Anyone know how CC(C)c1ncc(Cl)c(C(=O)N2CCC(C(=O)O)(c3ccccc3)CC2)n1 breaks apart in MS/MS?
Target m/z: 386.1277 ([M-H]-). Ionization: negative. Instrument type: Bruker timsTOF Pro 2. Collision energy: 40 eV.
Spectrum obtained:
121.077	70% "C7H9N2-"
135.093	4%
136.087	15% "C7H10N3-"
136.096	4%
154.067	17%
156.082	9% "C11H10N-"
186.106	5%
251.156	46%
277.157	9%
278.167	100% "C18H20N3-"
CCS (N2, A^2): 198.9
